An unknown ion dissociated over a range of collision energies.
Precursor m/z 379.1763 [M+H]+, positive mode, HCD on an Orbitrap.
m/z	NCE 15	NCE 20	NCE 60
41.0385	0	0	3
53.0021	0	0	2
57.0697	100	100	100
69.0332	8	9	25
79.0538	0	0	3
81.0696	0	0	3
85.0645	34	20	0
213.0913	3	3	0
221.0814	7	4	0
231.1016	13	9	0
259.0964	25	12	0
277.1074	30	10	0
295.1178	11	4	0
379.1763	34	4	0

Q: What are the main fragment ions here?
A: 295.1178 C15H19O6+; 277.1074 C15H17O5+; 259.0964 C15H15O4+; 231.1016 C14H15O3+; 85.0645 C5H9O+; 69.0332 C4H5O+; 57.0697 C4H9+
Q: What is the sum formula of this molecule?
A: C20H26O7
Q: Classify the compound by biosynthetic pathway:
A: Terpenoids / Sesquiterpenoids / Germacrane sesquiterpenoids
Q: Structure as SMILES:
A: C=C1C(=O)OC2C1CC(=O)C(C)C(O)(C(=O)C=CC)C2OC(=O)C(C)CC
